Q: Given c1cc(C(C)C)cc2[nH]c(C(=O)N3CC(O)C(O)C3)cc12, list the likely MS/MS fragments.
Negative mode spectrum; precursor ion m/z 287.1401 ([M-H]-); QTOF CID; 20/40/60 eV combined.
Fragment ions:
66.036:3 142.066:84 157.089:4 158.098:73 215.119:55 235.088:4 243.112:2 251.119:21 267.115:4 269.129:23 285.123:3 287.141:100
